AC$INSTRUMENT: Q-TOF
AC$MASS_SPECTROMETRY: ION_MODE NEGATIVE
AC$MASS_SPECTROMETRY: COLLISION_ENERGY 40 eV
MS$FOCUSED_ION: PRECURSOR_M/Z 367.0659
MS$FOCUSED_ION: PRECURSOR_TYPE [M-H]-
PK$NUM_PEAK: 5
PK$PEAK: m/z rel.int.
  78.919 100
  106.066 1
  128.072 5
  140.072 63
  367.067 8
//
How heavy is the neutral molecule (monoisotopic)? 368.0736
Molecular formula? C16H21BrN2O3
Report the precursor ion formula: C16H20BrN2O3-
Fragmentation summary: 140.072 C7H10NO2-; 128.072 C6H10NO2-; 78.919 Br-
Identify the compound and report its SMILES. CN(Cc1ccccc1Br)C(=O)CN1CCCC(C(=O)O)C1
